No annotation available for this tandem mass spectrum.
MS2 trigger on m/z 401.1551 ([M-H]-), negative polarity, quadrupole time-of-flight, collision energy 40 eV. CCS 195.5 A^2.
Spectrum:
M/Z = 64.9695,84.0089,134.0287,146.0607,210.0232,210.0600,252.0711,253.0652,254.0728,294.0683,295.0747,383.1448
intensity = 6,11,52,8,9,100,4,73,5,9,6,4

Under [M-H]-, neutral M equals 401.1551 + 1.0073 = 402.1624 Da.
Accurate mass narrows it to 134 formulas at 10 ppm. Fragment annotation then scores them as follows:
C18H27FN2O5S -0.2 ppm, 95%
C14H26N8O2S2 +0.9 ppm, 95%
C21H26N2O4S +2.6 ppm, 95%
No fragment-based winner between C21H26N2O4S and C14H26N8O2S2; C21H26N2O4S is assigned (+2.6 ppm, RDBE 10).
Working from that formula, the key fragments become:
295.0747 C13H15N2O4S-, loss of C8H10
254.0728 C11H14N2O3S-, loss of C10H11O
253.0652 C11H13N2O3S-, loss of C10H12O
210.0600 C10H12NO2S-, loss of C11H13NO2
210.0232 C9H8NO3S-, loss of C12H17NO
146.0607 C9H8NO-, loss of C12H17NO3S
134.0287 C4H8NO2S-, loss of C17H17NO2
84.0089 C3H2NO2-, loss of C18H23NO2S
64.9695 HO2S-, loss of C21H24N2O2
Structure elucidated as Cc1ccccc1CC(CO)NC(=O)c1cccc(S(=O)(=O)NCC2CC2)c1; its formula is C21H26N2O4S.
